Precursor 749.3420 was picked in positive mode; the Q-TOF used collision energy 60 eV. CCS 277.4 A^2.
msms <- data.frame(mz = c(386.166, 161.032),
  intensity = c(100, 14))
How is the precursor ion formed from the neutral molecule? [2M+Na]+
Candidate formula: C19H23F2N3O2
Product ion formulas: 161.032 C6H6N2NaO2+
SMILES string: c1cc(F)cc(F)c1CCC1CCN(C(=O)NCc2ncoc2C)CC1
What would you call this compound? 4-[2-(2,4-difluorophenyl)ethyl]-N-[(5-methyl-1,3-oxazol-4-yl)methyl]piperidine-1-carboxamide
